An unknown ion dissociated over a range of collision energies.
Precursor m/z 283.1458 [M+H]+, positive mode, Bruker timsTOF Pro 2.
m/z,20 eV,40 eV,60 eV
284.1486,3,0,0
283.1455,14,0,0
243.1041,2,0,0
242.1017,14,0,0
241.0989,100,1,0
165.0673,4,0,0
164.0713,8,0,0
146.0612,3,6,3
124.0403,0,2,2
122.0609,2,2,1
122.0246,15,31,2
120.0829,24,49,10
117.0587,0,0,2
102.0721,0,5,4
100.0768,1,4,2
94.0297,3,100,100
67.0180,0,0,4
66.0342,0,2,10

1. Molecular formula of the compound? C14H19FN2O3
2. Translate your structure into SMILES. CC(C)Oc1cccnc1C(=O)N1CCOC(CF)C1
